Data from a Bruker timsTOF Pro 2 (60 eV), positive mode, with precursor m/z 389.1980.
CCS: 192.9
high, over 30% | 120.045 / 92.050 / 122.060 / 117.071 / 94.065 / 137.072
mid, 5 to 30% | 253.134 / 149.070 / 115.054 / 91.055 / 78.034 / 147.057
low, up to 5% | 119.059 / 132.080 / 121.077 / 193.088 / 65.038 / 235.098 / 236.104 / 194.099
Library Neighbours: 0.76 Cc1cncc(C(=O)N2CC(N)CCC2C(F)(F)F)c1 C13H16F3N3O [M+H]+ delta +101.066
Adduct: [M+H]+
Formula: C23H24N4O2
Smiles: Cc1ccc(C(=O)NCc2ccc(C(C)NC(=O)c3ccc(C)nc3)cc2)cn1
